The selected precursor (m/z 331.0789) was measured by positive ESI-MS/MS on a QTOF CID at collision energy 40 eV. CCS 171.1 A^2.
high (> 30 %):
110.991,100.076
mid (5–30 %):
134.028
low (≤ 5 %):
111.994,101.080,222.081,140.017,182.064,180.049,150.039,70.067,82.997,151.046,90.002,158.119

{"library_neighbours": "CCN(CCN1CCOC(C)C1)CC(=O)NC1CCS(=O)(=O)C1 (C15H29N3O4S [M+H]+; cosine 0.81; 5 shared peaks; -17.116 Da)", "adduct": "[M+H]+", "candidate_formulas": "C12H16FN4O2PS (+0.2 ppm), C13H18N2O4S2 (+2.5 ppm), C16H14F4OS (+4.5 ppm); 91 CHNOPSFCl formulas within 10 ppm", "formula": "C13H18N2O4S2", "fragments": "134.028 C4H8NO2S+; 110.991 C5H3OS+; 100.076 C5H10NO+", "smiles": "O=C(c1cccs1)N1CC(CS(=O)(=O)N2CCOCC2)C1"}
